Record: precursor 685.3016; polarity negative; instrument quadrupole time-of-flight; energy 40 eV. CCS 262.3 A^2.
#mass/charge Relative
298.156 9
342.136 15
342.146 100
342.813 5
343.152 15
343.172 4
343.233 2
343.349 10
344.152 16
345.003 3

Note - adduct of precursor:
[2M-H]-
Write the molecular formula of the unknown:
C18H21N3O4
Note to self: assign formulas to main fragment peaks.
342.146 C18H20N3O4-, 298.156 C17H20N3O2-
Notes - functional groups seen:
carboxylic acid, amide, methoxy, benzene ring, piperidine, pyrazole
Proposed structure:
C(=O)(O)c1cn[nH]c1C1CCCCN1C(=O)c1cccc(COC)c1
